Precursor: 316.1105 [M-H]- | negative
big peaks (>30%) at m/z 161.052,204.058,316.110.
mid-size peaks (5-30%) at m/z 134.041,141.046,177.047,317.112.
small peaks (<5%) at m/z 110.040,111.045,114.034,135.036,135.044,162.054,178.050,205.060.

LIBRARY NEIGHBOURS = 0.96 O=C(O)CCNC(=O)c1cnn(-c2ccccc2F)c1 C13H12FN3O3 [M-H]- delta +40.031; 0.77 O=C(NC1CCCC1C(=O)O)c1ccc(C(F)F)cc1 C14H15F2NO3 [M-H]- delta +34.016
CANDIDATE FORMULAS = C16H16FN3O3 (+0.7 ppm), C19H15N3O2 (+4.3 ppm), C9H21F2N5OS2 (+7.0 ppm), C14H15F4N3O (+8.4 ppm); 52 CHNOPSFCl formulas within 10 ppm
FORMULA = C16H16FN3O3
SMILES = O=C(O)CC(NC(=O)c1cnn(-c2ccccc2F)c1)C1CC1
INSTRUMENT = Bruker timsTOF Pro 2
COLLISION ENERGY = 20/40/60 eV combined
CCS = 184.7
